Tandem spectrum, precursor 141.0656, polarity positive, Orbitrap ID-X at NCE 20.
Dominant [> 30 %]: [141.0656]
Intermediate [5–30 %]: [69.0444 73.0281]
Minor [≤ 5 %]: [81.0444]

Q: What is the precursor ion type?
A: [M+H]+
Q: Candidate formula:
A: C6H8N2O2
Q: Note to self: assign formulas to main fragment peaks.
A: 73.0281 C3H5O2+, 69.0444 C3H5N2+
Q: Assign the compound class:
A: Organoheterocyclic compounds / Azoles
Q: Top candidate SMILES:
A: O=C(O)CCn1ccnc1
